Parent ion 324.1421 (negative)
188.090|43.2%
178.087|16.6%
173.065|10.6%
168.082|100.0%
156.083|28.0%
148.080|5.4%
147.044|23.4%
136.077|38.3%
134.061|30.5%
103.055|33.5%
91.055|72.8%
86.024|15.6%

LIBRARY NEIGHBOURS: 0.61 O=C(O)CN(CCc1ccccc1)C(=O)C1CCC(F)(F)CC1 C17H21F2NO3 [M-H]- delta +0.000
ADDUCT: [M-H]-
FORMULA: C17H21F2NO3
RDBE: 7
SMILES: CN(C(=O)C1CCC(F)(F)CC1)C(Cc1ccccc1)C(=O)O
INSTRUMENT: Bruker timsTOF Pro 2
COLLISION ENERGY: 40 eV
CCS: 174.9
